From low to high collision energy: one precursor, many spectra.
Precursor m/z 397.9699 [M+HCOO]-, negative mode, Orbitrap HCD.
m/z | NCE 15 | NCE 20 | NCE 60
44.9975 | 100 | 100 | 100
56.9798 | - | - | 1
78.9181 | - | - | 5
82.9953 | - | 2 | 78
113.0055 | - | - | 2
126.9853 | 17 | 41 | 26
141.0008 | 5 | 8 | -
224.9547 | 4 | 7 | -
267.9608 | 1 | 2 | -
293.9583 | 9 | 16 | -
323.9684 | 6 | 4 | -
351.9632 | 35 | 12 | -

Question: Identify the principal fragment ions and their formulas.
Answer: 351.9632 C14H11BrNO3S-, 126.9853 C5H3O2S-, 44.9975 CHO2-
Question: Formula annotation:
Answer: C14H12BrNO3S
Question: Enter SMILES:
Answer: O=C(COC(=O)c1ccsc1)NCc1ccc(Br)cc1
